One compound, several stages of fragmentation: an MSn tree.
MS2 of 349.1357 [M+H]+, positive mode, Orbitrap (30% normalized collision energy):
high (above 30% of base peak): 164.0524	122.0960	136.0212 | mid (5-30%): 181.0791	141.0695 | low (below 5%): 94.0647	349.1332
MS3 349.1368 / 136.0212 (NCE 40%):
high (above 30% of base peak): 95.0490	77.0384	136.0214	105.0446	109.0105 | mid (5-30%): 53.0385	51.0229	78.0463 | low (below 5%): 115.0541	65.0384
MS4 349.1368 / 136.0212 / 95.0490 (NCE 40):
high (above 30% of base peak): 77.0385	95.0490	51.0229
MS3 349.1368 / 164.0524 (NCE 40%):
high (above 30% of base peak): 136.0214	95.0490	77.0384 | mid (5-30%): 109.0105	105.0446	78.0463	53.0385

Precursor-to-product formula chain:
C21H21N2OS+, minus C14H15NO gives C7H6NS+
C21H21N2OS+, minus C12H11NO gives C9H10NS+
So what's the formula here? C21H20N2OS. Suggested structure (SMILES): CCN(C(=S)NC(=O)Cc1cccc2ccccc12)c1ccccc1. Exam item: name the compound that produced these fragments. N-ethyl-N'-(1-naphthylacetyl)-N-phenylthiourea.
